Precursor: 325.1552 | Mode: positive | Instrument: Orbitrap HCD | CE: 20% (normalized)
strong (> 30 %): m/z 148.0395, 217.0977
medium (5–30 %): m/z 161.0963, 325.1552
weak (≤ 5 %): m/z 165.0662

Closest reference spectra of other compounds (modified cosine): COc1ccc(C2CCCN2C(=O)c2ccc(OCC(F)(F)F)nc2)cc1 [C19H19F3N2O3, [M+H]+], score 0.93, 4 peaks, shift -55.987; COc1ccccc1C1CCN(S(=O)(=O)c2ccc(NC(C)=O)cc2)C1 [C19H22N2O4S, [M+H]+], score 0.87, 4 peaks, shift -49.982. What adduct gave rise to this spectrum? [M+H]+. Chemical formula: C19H20N2O3. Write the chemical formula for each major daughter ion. 217.0977 C12H13N2O2+, 161.0963 C11H13O+, 148.0395 C8H6NO2+. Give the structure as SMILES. COc1ccccc1C1CCCN1C(=O)c1cccc(C(N)=O)c1.
